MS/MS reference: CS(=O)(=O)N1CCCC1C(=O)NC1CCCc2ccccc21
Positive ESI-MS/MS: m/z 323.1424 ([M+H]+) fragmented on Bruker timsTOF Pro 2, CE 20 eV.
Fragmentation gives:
abundant: m/z 131.086 / 148.043
less abundant: m/z 193.062 / 193.065
low abundance: m/z 91.053 / 97.074
